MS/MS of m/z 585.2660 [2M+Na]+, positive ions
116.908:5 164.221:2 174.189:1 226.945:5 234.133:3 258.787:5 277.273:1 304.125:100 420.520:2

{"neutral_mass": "281.1376", "formula": "C13H19N3O4", "precursor_ion": "C26H38N6NaO8+", "instrument": "Bruker timsTOF Pro 2", "collision_energy": "60 eV", "ccs": "227.9"}
